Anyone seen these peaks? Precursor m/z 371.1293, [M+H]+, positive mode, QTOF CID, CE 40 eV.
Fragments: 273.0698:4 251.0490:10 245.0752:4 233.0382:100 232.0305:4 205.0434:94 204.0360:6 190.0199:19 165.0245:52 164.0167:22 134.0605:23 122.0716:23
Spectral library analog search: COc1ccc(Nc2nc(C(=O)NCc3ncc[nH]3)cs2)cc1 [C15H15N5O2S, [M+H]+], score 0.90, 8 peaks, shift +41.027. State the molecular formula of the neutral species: C17H18N6O2S. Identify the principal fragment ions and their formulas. 233.0382 C11H9N2O2S+, 232.0305 C9H6N5OS+, 205.0434 C10H9N2OS+, 190.0199 C7H4N5S+, 122.0716 C6H8N3+. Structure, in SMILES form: COc1ccc(Nc2nc(C(=O)NCc3nncn3C3CC3)cs2)cc1.
